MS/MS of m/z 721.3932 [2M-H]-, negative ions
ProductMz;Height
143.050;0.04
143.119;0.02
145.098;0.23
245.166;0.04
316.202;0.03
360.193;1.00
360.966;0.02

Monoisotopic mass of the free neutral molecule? 361.2002. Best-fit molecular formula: C19H27N3O4. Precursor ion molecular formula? C38H53N6O8-. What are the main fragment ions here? 360.193 C19H26N3O4-, 145.098 C6H13N2O2-, 143.050 C10H7O-. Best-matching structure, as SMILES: CC(=O)N1CCc2ccccc2C1CC(=O)N(CCN(C)C)CC(=O)O. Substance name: 2-[2-(2-acetyl-1,2,3,4-tetrahydroisoquinolin-1-yl)-N-[2-(dimethylamino)ethyl]acetamido]acetic acid. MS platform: Bruker timsTOF Pro 2. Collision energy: stepped 20/40/60 eV. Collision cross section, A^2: 266.2.
